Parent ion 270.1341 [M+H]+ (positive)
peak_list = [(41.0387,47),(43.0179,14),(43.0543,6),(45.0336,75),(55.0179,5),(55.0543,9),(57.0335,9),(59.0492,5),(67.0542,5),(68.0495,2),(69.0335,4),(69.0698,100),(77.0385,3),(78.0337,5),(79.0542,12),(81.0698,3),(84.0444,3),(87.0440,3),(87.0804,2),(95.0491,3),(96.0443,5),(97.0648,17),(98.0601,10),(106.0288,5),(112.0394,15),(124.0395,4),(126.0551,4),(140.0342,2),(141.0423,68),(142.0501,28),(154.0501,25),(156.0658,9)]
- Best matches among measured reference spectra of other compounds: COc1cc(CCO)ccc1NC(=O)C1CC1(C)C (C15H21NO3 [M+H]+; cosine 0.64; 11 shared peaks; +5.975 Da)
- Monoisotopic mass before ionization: 269.1263
- Possible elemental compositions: C14H23NS2 (-1.4 ppm), C9H15F4N5 (+1.7 ppm), C13H19NO5 (+1.9 ppm), C10H20FNO6 (-2.4 ppm); 7 CHNOPSFCl formulas within 5 ppm
- So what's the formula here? C13H19NO5
- Write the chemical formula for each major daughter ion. 154.0501 C7H8NO3+, 142.0501 C6H8NO3+, 141.0423 C6H7NO3+, 112.0394 C5H6NO2+, 97.0648 C6H9O+, 69.0698 C5H9+, 45.0336 C2H5O+, 41.0387 C3H5+
- Assign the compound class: Hydropyridines
- Structure, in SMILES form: COC(O)(CC(C)C)C1Oc2cc(C)[nH]c(=O)c2O1
- Which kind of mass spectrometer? Orbitrap ID-X
- Collision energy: NCE 60%
